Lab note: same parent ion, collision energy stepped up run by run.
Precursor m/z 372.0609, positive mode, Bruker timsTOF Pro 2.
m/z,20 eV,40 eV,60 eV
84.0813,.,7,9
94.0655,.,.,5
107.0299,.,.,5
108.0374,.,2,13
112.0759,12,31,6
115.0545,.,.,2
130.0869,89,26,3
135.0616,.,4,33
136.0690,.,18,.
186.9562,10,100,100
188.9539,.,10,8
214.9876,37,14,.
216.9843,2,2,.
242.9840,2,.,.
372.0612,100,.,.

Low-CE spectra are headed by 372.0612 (C16H20BrFNO3+); high-CE spectra are headed by 186.9562 (C7H5BrF+).
Adduct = [M+H]+
Fragments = 214.9876 C9H9BrF+, 186.9562 C7H5BrF+, 136.0690 C9H9F+, 135.0616 C9H8F+, 130.0869 C6H12NO2+, 112.0759 C6H10NO+, 108.0374 C7H5F+
Formula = C16H19BrFNO3
Smiles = c1(CC(C)C(=O)N2CCC(C(=O)O)CC2)ccc(F)c(Br)c1
